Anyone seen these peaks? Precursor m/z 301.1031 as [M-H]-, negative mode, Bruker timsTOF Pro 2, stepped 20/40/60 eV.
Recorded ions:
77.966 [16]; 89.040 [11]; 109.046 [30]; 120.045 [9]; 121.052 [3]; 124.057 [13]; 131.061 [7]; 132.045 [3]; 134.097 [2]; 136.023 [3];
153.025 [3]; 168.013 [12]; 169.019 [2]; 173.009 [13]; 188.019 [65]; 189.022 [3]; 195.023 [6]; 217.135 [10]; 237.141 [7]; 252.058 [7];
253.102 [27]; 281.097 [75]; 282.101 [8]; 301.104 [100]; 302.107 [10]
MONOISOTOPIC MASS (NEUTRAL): 302.1100
What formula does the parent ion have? C13H18FN2O3S-
Label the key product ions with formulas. 281.097 C13H17N2O3S-; 252.058 C11H12N2O3S-; 188.019 C7H7FNO2S-; 173.009 C7H6FO2S-; 168.013 C7H6NO2S-; 109.046 C7H6F-; 89.040 C7H5-; 77.966 NO2S-
Assignment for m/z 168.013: C7H6NO2S-
Which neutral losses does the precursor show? FH (hydrogen fluoride) to 281.097
What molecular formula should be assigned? C13H19FN2O3S
What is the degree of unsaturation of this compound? 5
Predicted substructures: amide; sulfonamide; benzene ring; aryl fluoride
Propose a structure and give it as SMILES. CCC(CC)(NS(=O)(=O)c1c(C)cccc1F)C(N)=O
